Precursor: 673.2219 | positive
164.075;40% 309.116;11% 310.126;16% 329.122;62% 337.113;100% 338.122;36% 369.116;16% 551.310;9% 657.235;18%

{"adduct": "[2M+H]+", "formula": "C12H18F2N4O3S", "instrument": "Bruker timsTOF Pro 2", "collision_energy": "stepped 20/40/60 eV", "ccs": "221.2"}
